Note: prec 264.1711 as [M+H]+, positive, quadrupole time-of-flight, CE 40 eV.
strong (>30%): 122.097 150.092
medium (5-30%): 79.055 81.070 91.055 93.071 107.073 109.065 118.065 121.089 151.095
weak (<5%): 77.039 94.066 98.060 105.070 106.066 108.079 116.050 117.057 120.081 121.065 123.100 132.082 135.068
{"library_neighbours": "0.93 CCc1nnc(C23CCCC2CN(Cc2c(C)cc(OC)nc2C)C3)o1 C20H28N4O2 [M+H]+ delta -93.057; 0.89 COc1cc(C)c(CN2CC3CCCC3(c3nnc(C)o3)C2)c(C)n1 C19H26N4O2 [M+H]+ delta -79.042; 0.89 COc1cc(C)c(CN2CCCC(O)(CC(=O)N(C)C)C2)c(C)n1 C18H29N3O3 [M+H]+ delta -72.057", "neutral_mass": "263.1634", "formula": "C14H21N3O2", "fragments": "150.092 C9H12NO+; 122.097 C8H12N+; 107.073 C7H9N+", "name": "1-[(6-methoxy-3,5-dimethylpyridin-2-yl)methyl]pyrrolidine-3-carboxamide", "smiles": "C(N)(=O)C1CCN(Cc2nc(OC)c(C)cc2C)C1"}
